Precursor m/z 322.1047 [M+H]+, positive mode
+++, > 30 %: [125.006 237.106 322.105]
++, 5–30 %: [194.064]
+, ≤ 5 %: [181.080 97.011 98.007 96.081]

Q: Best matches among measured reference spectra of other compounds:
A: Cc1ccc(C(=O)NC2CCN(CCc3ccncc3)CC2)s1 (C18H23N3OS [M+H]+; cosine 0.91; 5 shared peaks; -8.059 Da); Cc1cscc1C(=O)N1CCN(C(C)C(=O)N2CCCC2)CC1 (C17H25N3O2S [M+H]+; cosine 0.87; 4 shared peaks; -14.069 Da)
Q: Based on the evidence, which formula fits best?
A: C15H19N3OS2
Q: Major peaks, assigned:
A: 237.106 C12H17N2OS+, 194.064 C10H12NOS+, 181.080 C9H13N2S+, 125.006 C6H5OS+, 97.011 C5H5S+
Q: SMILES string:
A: c1(CN2CCC(NC(=O)c3ccc(C)s3)CC2)nccs1
Q: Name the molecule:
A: 5-methyl-N-{1-[(1,3-thiazol-2-yl)methyl]piperidin-4-yl}thiophene-2-carboxamide
Q: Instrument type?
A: Bruker timsTOF Pro 2
Q: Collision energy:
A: stepped 20/40/60 eV
Q: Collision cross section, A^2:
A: 176.1
